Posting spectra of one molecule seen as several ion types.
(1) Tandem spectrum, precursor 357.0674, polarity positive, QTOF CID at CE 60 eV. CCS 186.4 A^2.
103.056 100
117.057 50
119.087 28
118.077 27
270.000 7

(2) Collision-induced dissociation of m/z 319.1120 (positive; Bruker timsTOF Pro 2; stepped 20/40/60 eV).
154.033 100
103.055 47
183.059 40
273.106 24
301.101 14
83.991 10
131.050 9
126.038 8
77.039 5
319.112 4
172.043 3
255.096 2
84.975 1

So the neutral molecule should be 318.1042 from 357.0674 as [M+K]+, 318.1047 from 319.1120 as [M+H]+.
{"formula": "C16H18N2O3S", "fragments": "from the [M+K]+ precursor, 117.057 C8H7N+; 103.056 C8H7+", "smiles": "CC(C)c1nc(C(=O)NCC(C(=O)O)c2ccccc2)cs1"}
